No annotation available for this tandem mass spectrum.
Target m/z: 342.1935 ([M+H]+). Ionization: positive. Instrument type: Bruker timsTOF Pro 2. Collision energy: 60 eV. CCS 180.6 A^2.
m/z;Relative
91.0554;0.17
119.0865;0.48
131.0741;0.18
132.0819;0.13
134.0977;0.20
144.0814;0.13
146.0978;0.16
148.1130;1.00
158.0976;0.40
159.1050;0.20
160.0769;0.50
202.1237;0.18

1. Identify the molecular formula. C18H23N5O2
2. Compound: N-[2-oxo-1-(2,4,6-trimethylphenyl)pyrrolidin-3-yl]-3-(1H-1,2,4-triazol-1-yl)propanamide
3. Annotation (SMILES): Cc1cc(C)c(N2CCC(NC(=O)CCn3cncn3)C2=O)c(C)c1
